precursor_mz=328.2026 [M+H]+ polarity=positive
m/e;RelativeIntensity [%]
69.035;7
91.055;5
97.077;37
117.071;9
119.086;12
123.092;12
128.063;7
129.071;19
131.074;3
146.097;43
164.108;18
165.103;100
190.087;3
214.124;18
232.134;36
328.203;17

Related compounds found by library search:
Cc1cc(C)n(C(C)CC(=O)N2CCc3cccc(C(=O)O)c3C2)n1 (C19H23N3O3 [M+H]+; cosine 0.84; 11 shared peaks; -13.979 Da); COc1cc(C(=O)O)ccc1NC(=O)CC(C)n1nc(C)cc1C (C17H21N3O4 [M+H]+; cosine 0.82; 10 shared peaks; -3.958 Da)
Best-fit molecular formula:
C19H25N3O2
Give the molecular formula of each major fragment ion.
165.103 C9H13N2O+, 146.097 C10H12N+, 97.077 C5H9N2+
Present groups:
amide; alcohol; benzene ring; pyrazole
Proposed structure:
O=C(CC(C)n1nc(C)cc1C)N1CCc2ccccc2C1CO
MS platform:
Bruker timsTOF Pro 2
CE:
20/40/60 eV combined
Collision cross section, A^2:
180.9
